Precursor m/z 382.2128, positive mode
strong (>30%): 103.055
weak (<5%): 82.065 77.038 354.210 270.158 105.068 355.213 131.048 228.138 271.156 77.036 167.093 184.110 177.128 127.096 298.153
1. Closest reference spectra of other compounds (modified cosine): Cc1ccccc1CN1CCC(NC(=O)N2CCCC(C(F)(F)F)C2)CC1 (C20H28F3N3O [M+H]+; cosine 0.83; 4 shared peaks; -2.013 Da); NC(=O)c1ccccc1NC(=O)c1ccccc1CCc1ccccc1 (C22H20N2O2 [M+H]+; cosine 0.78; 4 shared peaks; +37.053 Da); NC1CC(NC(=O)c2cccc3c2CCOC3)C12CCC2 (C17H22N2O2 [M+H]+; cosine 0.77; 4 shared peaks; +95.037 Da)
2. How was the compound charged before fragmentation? [M+H-NH3]+
3. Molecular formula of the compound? C22H30N4O3
4. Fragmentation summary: 103.055 C8H7+, 82.065 C5H8N+
5. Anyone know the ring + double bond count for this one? 10
6. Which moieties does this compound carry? amide; primary amine; benzene ring; piperidine
7. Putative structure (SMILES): c1cccc(C(C)(N)C(=O)N2CCC(Cc3nc(C4CCOCC4)no3)CC2)c1
8. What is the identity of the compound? 2-amino-1-(4-{[3-(oxan-4-yl)-1,2,4-oxadiazol-5-yl]methyl}piperidin-1-yl)-2-phenylpropan-1-one
9. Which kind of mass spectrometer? Bruker timsTOF Pro 2
10. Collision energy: 40 eV
11. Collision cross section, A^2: 187.7
